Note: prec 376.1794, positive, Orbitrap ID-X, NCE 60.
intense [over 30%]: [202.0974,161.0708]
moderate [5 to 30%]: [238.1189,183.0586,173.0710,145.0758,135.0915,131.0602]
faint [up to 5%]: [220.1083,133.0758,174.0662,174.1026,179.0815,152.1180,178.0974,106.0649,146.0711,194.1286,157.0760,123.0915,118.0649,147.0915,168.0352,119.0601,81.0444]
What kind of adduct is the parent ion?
[M+H]+
Proposed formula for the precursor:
C18H26N5O2S+
What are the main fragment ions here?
202.0974 C11H12N3O+, 183.0586 C8H11N2OS+, 161.0708 C9H9N2O+
m/z 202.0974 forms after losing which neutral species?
C7H14N2OS
Molecular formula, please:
C18H25N5O2S
Unsaturation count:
9
Q: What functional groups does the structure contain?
amide; pyrazole; thiazole
Deduced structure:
CC(=O)NCC1CCn2ncc(C(=O)Nc3ncc(C(C)(C)C)s3)c2C1
